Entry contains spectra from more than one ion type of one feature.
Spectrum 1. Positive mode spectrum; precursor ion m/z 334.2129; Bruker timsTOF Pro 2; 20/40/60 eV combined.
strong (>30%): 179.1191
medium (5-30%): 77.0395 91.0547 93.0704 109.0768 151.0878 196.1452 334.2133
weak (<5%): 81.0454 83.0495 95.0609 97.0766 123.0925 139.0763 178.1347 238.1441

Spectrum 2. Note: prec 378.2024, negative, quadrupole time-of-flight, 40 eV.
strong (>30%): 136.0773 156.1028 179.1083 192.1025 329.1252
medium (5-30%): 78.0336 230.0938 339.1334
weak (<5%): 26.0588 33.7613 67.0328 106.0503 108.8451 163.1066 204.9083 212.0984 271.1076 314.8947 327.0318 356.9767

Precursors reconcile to 333.2056 from 334.2129 as [M+H]+; 333.2042 from 378.2024 as [M+HCOO]-.
Write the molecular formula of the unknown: C18H27N3O3. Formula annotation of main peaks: from the [M+HCOO]- precursor, 192.1025 C11H14NO2-; 179.1083 C11H15O2-; 156.1028 C8H14NO2-; 136.0773 C8H10NO-; 78.0336 C5H4N-. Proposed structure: CCn1cc(C2OCCCC2NC(=O)C2CC23CCOCC3)cn1.
